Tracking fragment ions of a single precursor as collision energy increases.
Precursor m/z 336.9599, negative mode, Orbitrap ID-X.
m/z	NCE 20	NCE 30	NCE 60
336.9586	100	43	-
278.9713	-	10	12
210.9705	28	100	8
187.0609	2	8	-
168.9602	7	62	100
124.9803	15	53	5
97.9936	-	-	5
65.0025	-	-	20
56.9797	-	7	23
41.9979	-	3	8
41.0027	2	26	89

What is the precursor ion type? [M-H]-. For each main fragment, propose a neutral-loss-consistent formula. 210.9705 C10H5Cl2O-, 65.0025 C4HO-. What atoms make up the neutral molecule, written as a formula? C14H8Cl2N2O2S. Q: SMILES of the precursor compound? O=C(Nc1nccs1)c1ccc(-c2ccc(Cl)cc2Cl)o1.
